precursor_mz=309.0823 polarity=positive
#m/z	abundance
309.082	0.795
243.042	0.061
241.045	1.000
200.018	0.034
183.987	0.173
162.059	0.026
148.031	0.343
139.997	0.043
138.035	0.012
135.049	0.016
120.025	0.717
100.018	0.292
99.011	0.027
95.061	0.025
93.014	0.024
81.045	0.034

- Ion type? [M+H]+
- What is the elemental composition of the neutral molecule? C13H13FN4O2S
- Major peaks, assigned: 241.045 C10H10FN2O2S+; 200.018 C8H7FNO2S+; 183.987 C7H3FNO2S+; 139.997 C6H3FNS+; 120.025 C7H3FN+; 100.018 C7H2N+; 81.045 C4H5N2+
- Translate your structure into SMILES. CN(CCn1cccn1)S(=O)(=O)c1cccc(F)c1C#N
- MS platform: Bruker timsTOF Pro 2
- Energy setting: 20/40/60 eV combined
- Collision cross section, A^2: 159.3
